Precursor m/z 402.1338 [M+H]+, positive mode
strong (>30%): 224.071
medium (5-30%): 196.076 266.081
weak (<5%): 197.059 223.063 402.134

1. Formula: C24H19NO5
2. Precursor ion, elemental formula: C24H20NO5+
3. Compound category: Phenol esters
4. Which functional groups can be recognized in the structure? ester; lactam; benzene ring
5. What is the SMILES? c1cc(C2(c3ccc(OC(C)=O)cc3)C(=O)Nc3ccccc32)ccc1OC(C)=O
6. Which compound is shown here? Oxyphenisatin acetate
7. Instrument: Orbitrap ID-X
8. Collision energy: merged NCE 15/20/60
